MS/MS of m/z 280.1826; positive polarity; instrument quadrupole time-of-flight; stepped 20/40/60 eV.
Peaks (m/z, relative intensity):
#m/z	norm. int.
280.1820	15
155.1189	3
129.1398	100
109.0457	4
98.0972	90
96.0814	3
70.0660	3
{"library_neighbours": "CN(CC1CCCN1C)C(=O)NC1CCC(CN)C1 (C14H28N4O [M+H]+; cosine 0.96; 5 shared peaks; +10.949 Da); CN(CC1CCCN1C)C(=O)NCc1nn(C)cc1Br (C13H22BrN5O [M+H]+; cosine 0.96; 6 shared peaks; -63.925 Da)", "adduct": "[M+H]+", "neutral_mass": "279.1747", "formula": "C15H22FN3O", "fragments": "129.1398 C7H17N2+, 109.0457 C7H6F+, 98.0972 C6H12N+", "groups": "tertiary amine; urea; benzene ring; piperidine; aryl fluoride", "smiles": "CN1CCC(N(C)C(=O)NCc2ccccc2F)CC1"}
